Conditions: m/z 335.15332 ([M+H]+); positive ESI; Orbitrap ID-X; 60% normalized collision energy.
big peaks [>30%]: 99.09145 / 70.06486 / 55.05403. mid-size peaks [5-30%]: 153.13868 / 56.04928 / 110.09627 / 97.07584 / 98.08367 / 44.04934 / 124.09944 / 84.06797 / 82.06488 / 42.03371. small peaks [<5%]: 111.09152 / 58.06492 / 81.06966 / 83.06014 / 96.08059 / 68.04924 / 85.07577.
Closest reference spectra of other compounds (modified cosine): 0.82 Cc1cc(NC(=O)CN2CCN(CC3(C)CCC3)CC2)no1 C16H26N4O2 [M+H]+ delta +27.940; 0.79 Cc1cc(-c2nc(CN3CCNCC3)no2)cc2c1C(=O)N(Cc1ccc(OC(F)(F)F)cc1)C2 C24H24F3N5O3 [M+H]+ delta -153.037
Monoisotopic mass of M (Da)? 334.1463
Formula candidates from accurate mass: C16H22N4O2S (-0.9 ppm), C11H25F2N2O5P (-2.6 ppm), C10H25Cl2FN6O (+2.8 ppm), C9H22N10S2 (-3.0 ppm), C15H26O6S (+3.1 ppm); 26 CHNOPSFCl formulas within 5 ppm
Composition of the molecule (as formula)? C16H22N4O2S
Main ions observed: 99.09145 C5H11N2+; 70.06486 C4H8N+; 55.05403 C4H7+
The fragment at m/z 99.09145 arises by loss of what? C11H12N2O2S
Annotated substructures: tertiary amine; aniline nitrogen; sulfonamide; benzene ring; piperazine
Top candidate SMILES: O=S1(=O)N=C(CN2CCN(CC3CC3)CC2)Nc2ccccc21
